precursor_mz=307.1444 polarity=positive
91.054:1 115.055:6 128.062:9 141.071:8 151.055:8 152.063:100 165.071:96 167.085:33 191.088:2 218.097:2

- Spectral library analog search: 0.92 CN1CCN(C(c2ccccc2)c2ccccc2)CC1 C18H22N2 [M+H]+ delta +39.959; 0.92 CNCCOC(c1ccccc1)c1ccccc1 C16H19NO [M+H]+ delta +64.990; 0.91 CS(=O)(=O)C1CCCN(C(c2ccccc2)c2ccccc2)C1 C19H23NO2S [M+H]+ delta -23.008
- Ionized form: [M+H]+
- Elemental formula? C19H18N2O2
- The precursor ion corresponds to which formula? C19H19N2O2+
- Assigned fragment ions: 167.085 C13H11+; 165.071 C13H9+; 115.055 C9H7+
- Unsaturation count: 12
- Best-matching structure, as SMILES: Cc1oncc1NC(=O)CC(c1ccccc1)c1ccccc1
- MS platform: Bruker timsTOF Pro 2
- Collision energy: 60 eV
- Collision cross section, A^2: 172.0
